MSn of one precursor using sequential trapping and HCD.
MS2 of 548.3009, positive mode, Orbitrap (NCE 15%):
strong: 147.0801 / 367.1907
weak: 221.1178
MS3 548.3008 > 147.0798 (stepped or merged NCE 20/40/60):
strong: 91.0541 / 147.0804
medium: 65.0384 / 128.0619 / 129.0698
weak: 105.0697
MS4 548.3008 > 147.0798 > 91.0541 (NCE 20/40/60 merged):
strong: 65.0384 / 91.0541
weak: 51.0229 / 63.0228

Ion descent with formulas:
C33H42NO6+ -(C23H31NO5)-> C10H11O+ -(C3H4O)-> C7H7+
1. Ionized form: [M+NH4]+
2. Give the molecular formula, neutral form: C33H38O6
3. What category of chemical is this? Lipids and lipid-like molecules > Glycerolipids > Triradylcglycerols
4. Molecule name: Glycerol phenylbutyrate
5. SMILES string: O=C(CCCc1ccccc1)OCC(COC(=O)CCCc1ccccc1)OC(=O)CCCc1ccccc1
